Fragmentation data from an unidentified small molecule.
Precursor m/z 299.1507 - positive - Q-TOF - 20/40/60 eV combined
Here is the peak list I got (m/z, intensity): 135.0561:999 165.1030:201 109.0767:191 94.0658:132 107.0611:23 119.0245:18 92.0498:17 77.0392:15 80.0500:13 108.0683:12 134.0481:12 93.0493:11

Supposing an [M+H]+ ion, M works out to 299.1507 - 1.0073 = 298.1434 Da.
For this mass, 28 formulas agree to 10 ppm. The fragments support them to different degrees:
C16H18N4O2 +1.5 ppm, 99%
C13H19FN4O3 -2.3 ppm, 99%
C14H23N2O3P -4.0 ppm, 99%
C9H15FN10O +6.7 ppm, 99%
Tie-break: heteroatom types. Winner C16H18N4O2 (+1.5 ppm, RDBE 10); runner-up C13H19FN4O3 needs more element kinds.
Key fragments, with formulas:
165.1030 C9H13N2O+, loss of C7H6N2O
135.0561 C7H7N2O+, loss of C9H12N2O
109.0767 C6H9N2+, loss of C10H10N2O2
94.0658 C6H8N+, loss of C10H11N3O2
Putative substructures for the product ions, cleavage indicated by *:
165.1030 *NCCC(=O)Nc1ccccc1
135.0561 *C(=O)Nc1ccncc1C
109.0767 *Nc1ccncc1C
Conclusion: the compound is Cc1cnccc1NC(=O)NCCC(=O)Nc1ccccc1, formula C16H18N4O2.
